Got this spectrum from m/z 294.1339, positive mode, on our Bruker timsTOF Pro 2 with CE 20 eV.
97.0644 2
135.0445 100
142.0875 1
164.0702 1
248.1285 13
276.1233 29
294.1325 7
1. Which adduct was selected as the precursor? [M+H]+
2. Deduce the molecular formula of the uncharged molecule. C15H19NO5
3. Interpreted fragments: 276.1233 C15H18NO4+, 248.1285 C14H18NO3+, 135.0445 C8H7O2+
4. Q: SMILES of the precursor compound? c1ccc(OC)c(C(=O)NCC2(C(=O)O)CCOCC2)c1
